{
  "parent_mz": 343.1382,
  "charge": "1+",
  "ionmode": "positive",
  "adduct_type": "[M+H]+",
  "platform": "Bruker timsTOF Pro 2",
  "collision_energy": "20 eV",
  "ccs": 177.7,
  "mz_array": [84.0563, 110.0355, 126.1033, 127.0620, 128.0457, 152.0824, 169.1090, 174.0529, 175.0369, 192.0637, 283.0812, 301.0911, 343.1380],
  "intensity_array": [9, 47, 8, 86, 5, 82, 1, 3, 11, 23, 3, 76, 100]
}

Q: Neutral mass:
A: 342.1304
Q: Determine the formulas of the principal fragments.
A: 301.0911 C12H12F3N4O2+, 192.0637 C8H9F3NO+, 152.0824 C7H10N3O+
Q: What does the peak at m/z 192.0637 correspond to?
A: C8H9F3NO+
Q: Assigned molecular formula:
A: C15H17F3N4O2
Q: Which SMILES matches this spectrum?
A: CC(C)n1nccc1NC(=O)NC(CO)c1cc(F)c(F)c(F)c1
